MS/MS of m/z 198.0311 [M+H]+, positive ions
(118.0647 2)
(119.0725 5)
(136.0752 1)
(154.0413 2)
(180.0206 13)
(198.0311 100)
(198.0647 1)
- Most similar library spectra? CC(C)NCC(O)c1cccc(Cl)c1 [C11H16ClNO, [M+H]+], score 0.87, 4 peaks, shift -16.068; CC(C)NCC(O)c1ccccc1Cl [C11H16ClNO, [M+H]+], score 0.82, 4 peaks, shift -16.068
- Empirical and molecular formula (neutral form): C9H8ClNO2
- What's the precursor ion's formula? C9H9ClNO2+
- Fragment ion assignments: 180.0206 C9H7ClNO+; 119.0725 C8H9N+
- Neutral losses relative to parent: H2O (water) to 180.0206
- Rings/DBs: 6
- Detected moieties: carboxylic acid, aniline nitrogen, benzene ring, aryl chloride
- Output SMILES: O=C(O)c1cc2c(cc1Cl)NCC2
- Instrument: Orbitrap ID-X
- Which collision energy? NCE 20%
